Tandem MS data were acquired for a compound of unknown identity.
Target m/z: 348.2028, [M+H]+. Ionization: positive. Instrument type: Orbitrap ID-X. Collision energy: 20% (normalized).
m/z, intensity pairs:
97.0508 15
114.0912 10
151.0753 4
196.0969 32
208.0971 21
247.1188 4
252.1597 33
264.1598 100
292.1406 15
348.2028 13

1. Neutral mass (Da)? 347.1957
2. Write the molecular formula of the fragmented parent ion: C17H26N5O3+
3. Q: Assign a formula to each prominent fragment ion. 264.1598 C15H22NO3+; 252.1597 C14H22NO3+; 208.0971 C11H14NO3+; 196.0969 C10H14NO3+; 97.0508 C3H5N4+
4. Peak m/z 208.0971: C11H14NO3+
5. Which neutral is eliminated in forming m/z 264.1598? C2H4N4
6. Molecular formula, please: C17H25N5O3
7. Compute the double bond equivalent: 8
8. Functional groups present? amide; benzene ring
9. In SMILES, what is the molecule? CCOc1cc(CNc2ncn[nH]2)ccc1OCC(=O)NC(C)(C)C
